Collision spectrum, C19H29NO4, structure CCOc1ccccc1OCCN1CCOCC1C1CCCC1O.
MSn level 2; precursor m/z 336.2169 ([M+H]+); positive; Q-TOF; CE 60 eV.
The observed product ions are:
77.040 = 71 C6H5+, 81.035 = 18 C5H5O+, 84.082 = 38 C5H10N+, 85.054 = 22 C4H7NO+, 86.061 = 83 C4H8NO+, 91.055 = 100 C7H7+, 93.035 = 24 C6H5O+, 93.071 = 32 C7H9+, 94.066 = 24 C6H8N+, 109.029 = 40 C6H5O2+, 109.065 = 18 C7H9O+, 112.076 = 95 C6H10NO+, 114.092 = 29 C6H12NO+, 121.029 = 46 C7H5O2+, 136.052 = 24 C8H8O2+, 137.061 = 47 C8H9O2+
Collision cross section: 176.8
